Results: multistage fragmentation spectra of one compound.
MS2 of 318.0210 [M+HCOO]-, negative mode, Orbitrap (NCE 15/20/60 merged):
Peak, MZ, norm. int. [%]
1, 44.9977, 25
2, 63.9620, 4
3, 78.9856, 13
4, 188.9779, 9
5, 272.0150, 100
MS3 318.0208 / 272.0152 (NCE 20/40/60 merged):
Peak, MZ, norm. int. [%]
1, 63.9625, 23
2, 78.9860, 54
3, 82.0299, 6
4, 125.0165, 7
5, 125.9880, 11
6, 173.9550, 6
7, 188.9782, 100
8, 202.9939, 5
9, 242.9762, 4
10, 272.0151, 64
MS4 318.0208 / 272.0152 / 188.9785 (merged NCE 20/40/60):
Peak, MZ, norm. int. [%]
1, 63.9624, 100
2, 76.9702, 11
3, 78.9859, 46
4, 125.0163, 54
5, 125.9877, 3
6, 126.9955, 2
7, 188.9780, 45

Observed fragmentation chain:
C12H13ClNO5S-, minus CH2O2 gives C11H11ClNO3S-, minus C4H5NO gives C7H6ClO2S-
Q: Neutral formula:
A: C11H12ClNO3S
Q: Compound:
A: 4-chloro-N-cyclopropyl-3-methanesulfonylbenzamide
Q: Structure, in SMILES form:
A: c1(C(=O)NC2CC2)ccc(Cl)c(S(C)(=O)=O)c1
